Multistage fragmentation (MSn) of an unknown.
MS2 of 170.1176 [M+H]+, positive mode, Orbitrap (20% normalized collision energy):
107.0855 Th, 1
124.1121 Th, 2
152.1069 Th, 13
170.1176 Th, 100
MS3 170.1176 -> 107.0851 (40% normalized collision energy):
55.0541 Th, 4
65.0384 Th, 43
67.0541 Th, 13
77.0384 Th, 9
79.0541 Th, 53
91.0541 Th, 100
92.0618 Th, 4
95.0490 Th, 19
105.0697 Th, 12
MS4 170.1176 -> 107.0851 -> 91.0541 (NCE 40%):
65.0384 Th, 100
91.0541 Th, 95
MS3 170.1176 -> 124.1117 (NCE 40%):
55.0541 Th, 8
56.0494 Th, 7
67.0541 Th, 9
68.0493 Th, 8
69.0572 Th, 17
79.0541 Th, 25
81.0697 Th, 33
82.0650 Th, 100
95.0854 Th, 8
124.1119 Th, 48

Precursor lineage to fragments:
C9H16NO2+ -(CH5NO2)-> C8H11+ -(CH4)-> C7H7+
C9H16NO2+ -(CH2O2)-> C8H14N+
What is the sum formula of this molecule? C9H15NO2
Assigned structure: N1CCC2CCC(C(=O)O)CC12
